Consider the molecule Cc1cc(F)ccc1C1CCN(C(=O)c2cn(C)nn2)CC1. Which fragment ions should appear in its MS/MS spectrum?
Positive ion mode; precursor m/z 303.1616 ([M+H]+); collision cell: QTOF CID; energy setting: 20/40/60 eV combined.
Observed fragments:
77.039/6 "C6H5+"
84.045/92 "C4H6NO+"
103.055/8 "C8H7+"
123.061/100 "C8H8F+"
149.077/6 "C10H10F+"
192.082/28 "C11H11FNO+"
192.119/53 "C12H15FN+"
247.161/5
275.155/6
303.162/11 "C16H20FN4O+"
Ion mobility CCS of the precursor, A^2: 174.9
